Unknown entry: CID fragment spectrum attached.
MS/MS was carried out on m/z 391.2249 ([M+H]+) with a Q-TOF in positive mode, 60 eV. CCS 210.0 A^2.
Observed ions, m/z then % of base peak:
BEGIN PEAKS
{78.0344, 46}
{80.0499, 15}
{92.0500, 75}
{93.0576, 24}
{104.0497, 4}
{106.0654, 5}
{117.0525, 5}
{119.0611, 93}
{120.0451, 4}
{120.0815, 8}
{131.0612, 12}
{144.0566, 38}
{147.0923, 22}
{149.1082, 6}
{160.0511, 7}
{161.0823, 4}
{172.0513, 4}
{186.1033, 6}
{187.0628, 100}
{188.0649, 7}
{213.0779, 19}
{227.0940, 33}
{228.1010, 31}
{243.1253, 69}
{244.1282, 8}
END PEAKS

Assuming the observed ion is [M+H]+, M is 391.2249 - 1.0073 = 390.2176 Da.
Mass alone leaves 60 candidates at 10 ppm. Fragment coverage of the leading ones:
C19H27FN6O2 -0.8 ppm, 100%
C22H26N6O +2.1 ppm, 98%
C20H31N4O2P -2.2 ppm, 97%
C21H31ClN4O -2.6 ppm, 89%
Coverage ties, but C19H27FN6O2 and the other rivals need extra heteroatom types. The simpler C22H26N6O is right (+2.1 ppm; RDBE 13).
The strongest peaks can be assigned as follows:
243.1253 C13H15N4O+, loss of C9H12N2
187.0628 C9H7N4O+, loss of C13H20N2
119.0611 C7H7N2+, loss of C15H20N4O
92.0500 C6H6N+, loss of C16H21N5O
78.0344 C5H4N+, loss of C17H23N5O
The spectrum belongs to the C22H26N6O compound CC(C)(C)c1cc(NC(=O)N(Cc2ccncc2)C2CC2)n(-c2ccccn2)n1.
